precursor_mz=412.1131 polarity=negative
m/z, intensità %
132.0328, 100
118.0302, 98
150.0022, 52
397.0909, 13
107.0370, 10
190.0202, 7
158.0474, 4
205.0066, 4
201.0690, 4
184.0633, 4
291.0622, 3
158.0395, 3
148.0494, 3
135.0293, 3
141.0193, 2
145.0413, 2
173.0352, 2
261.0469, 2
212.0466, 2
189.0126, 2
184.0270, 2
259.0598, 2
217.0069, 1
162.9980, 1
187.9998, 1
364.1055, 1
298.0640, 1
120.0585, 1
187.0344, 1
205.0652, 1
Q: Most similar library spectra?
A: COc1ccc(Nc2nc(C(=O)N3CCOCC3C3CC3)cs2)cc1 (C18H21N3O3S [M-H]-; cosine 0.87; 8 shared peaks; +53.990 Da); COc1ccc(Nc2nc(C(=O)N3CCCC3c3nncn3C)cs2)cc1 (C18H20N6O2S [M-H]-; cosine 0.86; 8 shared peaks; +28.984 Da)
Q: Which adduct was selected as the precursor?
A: [M-H]-
Q: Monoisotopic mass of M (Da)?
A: 413.1209
Q: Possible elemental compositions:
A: C21H20FN3O3S (-1.4 ppm), C14H14F3N9O3 (+7.8 ppm), C14H20F4N5O3P (-8.7 ppm); 186 CHNOPSFCl formulas within 10 ppm
Q: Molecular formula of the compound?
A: C21H20FN3O3S
Q: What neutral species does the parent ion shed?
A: CH3 (a methyl radical) to 397.0909
Q: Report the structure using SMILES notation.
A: COc1ccc(Nc2nc(C(=O)N3CCOC(c4ccccc4F)C3)cs2)cc1
Q: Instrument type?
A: Bruker timsTOF Pro 2
Q: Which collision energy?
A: 60 eV
Q: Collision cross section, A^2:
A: 198.7
